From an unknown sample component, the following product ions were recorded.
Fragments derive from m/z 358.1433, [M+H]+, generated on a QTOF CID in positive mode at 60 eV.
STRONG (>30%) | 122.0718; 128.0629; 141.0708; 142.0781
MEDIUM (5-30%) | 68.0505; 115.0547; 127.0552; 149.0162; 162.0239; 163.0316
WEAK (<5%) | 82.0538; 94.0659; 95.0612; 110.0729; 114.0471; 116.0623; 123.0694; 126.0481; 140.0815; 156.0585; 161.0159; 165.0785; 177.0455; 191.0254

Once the [M+H]+ adduct is accounted for, M = 358.1433 - 1.0073 = 357.1360 Da.
Exam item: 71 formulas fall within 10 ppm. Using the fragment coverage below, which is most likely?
C13H17F2N7O3 -0.2 ppm, 99%
C18H20ClN5O +1.1 ppm, 99%
C17H20N5O2P +1.6 ppm, 100%
C16H16FN7O2 +3.0 ppm, 100%
C16H19N7OS -3.2 ppm, 100%
Fragment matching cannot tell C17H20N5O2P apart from C18H20ClN5O; the correct formula is C18H20ClN5O (+1.1 ppm, RDBE 11).
Peak-by-peak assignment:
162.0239 C10H7Cl+, loss of C8H14N5O
142.0781 C11H10+, loss of C7H11ClN5O
141.0708 C11H9+, loss of C7H12ClN5O
128.0629 C10H8+, loss of C8H13ClN5O
122.0718 C6H8N3+, loss of C12H13ClN2O
115.0547 C9H7+, loss of C9H14ClN5O
68.0505 C4H6N+, loss of C14H15ClN4O
Result: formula C18H20ClN5O, SMILES O=C(NCc1nc(C2CC2)n[nH]1)N1CC=C(c2cccc(Cl)c2)CC1
